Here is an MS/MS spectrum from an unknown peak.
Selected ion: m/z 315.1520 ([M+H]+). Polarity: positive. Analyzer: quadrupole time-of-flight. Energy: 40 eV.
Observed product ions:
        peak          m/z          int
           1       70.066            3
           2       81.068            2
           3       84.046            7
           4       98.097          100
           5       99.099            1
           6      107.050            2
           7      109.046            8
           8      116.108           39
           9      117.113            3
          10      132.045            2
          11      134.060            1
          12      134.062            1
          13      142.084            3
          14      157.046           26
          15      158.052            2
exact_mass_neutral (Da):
314.1442
Formula, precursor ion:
C15H21F2N2O3+
Which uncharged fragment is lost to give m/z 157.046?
C7H14N2O2
From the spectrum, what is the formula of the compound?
C15H20F2N2O3
Moieties:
urea, benzene ring, morpholine
Candidate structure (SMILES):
CC1CN(C(=O)NCc2cccc(OC(F)F)c2)CC(C)O1
